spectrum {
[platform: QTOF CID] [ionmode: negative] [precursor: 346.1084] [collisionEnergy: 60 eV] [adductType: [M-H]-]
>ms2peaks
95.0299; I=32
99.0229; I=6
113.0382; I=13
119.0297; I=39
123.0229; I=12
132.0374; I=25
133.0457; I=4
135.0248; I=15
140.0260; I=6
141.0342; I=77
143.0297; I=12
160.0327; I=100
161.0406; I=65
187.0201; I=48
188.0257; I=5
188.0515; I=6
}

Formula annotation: C18H18FNO5. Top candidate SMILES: O=C(NC(C(=O)O)C1CCCOC1)c1ccc(-c2ccc(F)cc2)o1.
